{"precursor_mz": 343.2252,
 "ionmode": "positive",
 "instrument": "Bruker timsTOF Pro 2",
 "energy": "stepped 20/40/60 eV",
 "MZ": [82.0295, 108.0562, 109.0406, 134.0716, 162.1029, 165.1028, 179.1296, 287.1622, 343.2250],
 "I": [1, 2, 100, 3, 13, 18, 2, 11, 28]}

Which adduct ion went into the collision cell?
[M+H]+
Give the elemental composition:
C18H26N6O
Annotated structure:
Cc1c(C(=O)NC2CCCN(c3ncccn3)C2)cnn1C(C)(C)C
